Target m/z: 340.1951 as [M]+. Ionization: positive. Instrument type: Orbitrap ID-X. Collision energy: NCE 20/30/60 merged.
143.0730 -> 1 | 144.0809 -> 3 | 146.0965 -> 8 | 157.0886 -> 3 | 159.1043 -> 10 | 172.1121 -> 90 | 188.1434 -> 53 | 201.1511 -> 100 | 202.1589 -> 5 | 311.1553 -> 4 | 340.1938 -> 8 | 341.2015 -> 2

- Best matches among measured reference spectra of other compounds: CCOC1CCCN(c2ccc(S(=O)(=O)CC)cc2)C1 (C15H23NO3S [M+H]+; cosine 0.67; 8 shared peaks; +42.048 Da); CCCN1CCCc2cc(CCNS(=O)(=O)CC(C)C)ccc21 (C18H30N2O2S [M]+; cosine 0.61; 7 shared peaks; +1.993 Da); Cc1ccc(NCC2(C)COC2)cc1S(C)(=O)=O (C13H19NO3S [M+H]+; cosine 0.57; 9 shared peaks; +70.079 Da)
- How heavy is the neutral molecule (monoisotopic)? 340.1951
- what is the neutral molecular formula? C21H25FN2O
- Give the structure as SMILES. CCCN1CCCc2cc(CCNC(=O)c3ccccc3F)ccc21
